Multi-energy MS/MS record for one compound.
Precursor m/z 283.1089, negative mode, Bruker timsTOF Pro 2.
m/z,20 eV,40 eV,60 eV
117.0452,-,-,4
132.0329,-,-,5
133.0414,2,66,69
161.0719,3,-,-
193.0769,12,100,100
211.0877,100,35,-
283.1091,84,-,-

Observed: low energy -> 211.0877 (C13H11N2O-) base peak; high energy -> 193.0769 (C13H9N2-) base peak.
Give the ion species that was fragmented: [M-H]-
Can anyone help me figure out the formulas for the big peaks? 211.0877 C13H11N2O-, 193.0769 C13H9N2-, 133.0414 C7H5N2O-
Q: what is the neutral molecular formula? C16H16N2O3
Assigned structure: COCC(=O)Nc1ccccc1NC(=O)c1ccccc1
